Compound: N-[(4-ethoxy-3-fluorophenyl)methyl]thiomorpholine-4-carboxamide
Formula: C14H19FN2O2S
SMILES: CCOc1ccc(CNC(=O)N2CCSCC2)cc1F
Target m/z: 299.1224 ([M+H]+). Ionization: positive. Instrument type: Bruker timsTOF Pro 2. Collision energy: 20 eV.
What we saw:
104.0533 100
130.0326 31
153.0715 27
125.0402 13
159.0590 10
76.0220 4
Ion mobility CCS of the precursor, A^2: 172.4
